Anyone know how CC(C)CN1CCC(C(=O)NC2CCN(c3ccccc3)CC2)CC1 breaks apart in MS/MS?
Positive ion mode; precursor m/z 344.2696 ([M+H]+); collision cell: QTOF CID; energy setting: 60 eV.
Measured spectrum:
strong (>30%): 77.0388 84.0809 94.0659 104.0501 106.0659 112.0763 132.0814 140.1440 160.1124 168.1389
medium (5-30%): 82.0652 84.0446 118.0653 138.1287 145.0881 158.0974
CCS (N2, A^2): 196.4
